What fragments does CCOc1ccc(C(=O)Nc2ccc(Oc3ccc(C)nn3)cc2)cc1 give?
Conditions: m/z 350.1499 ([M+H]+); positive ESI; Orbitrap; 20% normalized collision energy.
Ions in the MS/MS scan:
149.0596:177 <C9H9O2+>
228.0769:156 <C12H10N3O2+>
240.1019:40 <C15H14NO2+>
332.1394:66 <C20H18N3O2+>
350.1497:1000 <C20H20N3O3+>
